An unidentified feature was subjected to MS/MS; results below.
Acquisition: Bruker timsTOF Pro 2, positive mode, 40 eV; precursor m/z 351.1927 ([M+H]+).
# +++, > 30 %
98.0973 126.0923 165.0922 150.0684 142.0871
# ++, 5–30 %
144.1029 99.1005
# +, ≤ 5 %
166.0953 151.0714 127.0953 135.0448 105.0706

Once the [M+H]+ adduct is accounted for, M = 351.1927 - 1.0073 = 350.1854 Da.
10 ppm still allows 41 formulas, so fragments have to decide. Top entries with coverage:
C11H26N8O3S +1.6 ppm, 95%
C16H23FN6O2 -3.5 ppm, 95%
C18H26N2O5 +3.6 ppm, 95%
C17H27N4O2P -5.0 ppm, 95%
C12H27N6O4P +6.5 ppm, 95%
Equal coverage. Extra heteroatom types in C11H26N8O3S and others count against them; C18H26N2O5 stands (+3.6 ppm, RDBE 7).
Consistent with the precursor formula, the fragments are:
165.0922 C10H13O2+, loss of C8H14N2O3
150.0684 C9H10O2+, loss of C9H17N2O3
142.0871 C7H12NO2+, loss of C11H15NO3
126.0923 C7H12NO+, loss of C11H15NO4
98.0973 C6H12N+, loss of C12H15NO5
Explained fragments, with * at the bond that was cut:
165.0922 *CCc1cc(OC)ccc1OC
150.0684 *Cc1cc(OC)ccc1OC
142.0871 *N1CCC(C)C(C(=O)O)C1
98.0973 *C1CN(*)CCC1C
The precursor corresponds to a C18H26N2O5 species with structure COc1ccc(OC)c(CCNC(=O)N2CCC(C)C(C(=O)O)C2)c1.
